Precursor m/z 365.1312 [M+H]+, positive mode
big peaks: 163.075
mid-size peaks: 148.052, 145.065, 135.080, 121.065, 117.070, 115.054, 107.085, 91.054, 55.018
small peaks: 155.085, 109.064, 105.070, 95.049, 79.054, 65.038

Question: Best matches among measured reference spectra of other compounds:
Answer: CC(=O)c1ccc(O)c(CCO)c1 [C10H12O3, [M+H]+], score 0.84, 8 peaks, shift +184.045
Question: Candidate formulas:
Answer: C18H18F2N2O4 (+1.3 ppm), C22H21O3P (+3.0 ppm), C16H23F2O5P (-3.3 ppm); 54 CHNOPSFCl formulas within 5 ppm
Question: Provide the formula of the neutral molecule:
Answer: C18H18F2N2O4
Question: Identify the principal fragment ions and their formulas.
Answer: 163.075 C10H11O2+; 145.065 C10H9O+; 135.080 C9H11O+; 121.065 C8H9O+; 117.070 C9H9+; 115.054 C9H7+; 107.085 C8H11+; 91.054 C7H7+
Question: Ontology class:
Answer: Benzenoids > Benzene and substituted derivatives > Phenylacetamides
Question: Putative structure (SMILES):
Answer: CCc1c(C(=O)NNC(=O)C(O)c2cc(F)cc(F)c2)ccc(O)c1C
Question: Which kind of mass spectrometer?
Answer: Orbitrap ID-X
Question: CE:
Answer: NCE 60%
